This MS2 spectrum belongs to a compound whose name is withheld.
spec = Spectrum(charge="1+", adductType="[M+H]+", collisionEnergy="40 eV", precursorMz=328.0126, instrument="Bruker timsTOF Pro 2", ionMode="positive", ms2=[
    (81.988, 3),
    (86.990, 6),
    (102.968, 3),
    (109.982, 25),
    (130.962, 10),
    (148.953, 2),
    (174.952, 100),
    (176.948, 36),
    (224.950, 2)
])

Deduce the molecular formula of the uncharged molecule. C10H11F2NO5S2
Inferred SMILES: O=C(O)CCCNC(=O)c1sccc1S(=O)(=O)C(F)F
